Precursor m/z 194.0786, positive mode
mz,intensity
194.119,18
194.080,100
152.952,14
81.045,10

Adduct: [M+Na]+
Candidate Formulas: C8H13NO3 (-1.0 ppm)
Formula: C8H13NO3
Instrument: Orbitrap ID-X
Collision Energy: stepped or merged NCE 20/30/60
